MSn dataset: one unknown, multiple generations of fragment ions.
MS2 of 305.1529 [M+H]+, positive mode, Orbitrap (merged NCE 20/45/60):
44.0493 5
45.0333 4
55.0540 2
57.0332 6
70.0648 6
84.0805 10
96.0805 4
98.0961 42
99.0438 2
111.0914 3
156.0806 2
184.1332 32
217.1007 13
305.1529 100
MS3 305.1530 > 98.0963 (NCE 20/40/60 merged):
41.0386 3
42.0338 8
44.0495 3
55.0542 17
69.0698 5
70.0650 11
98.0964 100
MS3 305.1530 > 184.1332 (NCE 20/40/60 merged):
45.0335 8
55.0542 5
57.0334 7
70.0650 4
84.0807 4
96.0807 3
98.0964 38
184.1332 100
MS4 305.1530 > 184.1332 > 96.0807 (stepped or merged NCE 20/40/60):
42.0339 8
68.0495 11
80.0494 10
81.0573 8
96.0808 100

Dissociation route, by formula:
C13H25N2O4S+ -(C7H13NO4S)-> C6H12N+
C13H25N2O4S+ -(C3H7NO2S)-> C10H18NO2+ -(C4H8O2)-> C6H10N+
1. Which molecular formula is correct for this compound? C13H24N2O4S
2. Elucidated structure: O=S(=O)(NC1CCCN(CC2COCCO2)C1)C1CC1
